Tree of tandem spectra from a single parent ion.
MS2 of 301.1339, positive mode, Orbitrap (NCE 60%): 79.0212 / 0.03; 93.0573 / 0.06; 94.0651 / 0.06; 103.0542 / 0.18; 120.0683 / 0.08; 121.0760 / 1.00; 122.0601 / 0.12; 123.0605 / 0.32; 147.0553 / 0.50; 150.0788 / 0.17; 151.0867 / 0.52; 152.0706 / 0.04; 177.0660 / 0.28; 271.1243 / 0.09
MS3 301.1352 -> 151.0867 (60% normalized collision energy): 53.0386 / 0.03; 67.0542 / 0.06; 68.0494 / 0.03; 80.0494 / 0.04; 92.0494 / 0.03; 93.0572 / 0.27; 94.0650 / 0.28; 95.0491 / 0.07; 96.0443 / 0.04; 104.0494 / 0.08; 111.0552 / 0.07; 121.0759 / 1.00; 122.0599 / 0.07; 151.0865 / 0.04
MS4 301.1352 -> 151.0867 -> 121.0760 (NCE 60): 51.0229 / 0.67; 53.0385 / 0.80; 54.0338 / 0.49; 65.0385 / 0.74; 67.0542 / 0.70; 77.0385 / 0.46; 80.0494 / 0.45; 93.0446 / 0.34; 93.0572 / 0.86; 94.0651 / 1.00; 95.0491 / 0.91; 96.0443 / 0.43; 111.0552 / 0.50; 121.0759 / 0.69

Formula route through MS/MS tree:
C17H18FN2O2+ -(C9H7FO)-> C8H11N2O+ -(CH2O)-> C7H9N2+
1. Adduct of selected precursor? [M+H]+
2. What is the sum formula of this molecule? C17H17FN2O2
3. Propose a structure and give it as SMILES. CC(C(=O)Nc1cnc2c(c1)COCC2)c1cccc(F)c1
